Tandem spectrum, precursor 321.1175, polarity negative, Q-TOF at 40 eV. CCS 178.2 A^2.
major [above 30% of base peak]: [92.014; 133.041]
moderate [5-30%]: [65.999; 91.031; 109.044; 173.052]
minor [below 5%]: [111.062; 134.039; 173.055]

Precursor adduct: [M-H]-. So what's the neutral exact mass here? 322.1241. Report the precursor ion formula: C15H15F2N4O2-. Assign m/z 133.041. C7H5N2O-. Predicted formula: C15H16F2N4O2. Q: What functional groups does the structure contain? urea; pyridine. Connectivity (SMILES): CC(NC(=O)Nc1cccc(OCC(F)F)n1)c1cccnc1.
